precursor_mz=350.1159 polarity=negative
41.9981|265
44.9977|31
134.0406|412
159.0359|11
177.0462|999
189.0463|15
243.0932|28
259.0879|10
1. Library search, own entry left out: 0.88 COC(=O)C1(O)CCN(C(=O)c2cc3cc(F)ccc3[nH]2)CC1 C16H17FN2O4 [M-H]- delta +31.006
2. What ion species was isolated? [M+HCOO]-
3. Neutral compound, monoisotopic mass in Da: 305.1176
4. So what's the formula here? C15H16FN3O3
5. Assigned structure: NC(=O)C1(O)CCN(C(=O)c2cc3c(F)cccc3[nH]2)CC1
6. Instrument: Orbitrap ID-X
7. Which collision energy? NCE 60
